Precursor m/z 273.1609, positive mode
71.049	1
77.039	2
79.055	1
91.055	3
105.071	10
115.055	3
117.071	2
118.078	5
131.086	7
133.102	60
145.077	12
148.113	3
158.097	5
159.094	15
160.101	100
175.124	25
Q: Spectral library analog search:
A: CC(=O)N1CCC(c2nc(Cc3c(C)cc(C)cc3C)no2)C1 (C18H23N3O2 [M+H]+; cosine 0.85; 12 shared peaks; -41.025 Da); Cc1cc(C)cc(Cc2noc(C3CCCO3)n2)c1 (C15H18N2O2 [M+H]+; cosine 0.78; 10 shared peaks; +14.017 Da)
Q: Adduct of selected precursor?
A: [M+H]+
Q: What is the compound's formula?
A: C16H20N2O2
Q: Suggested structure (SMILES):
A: Cc1cc(C)c(Cc2noc(C3CCCO3)n2)c(C)c1
Q: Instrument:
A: Bruker timsTOF Pro 2
Q: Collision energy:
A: 40 eV
Q: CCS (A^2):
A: 162.2
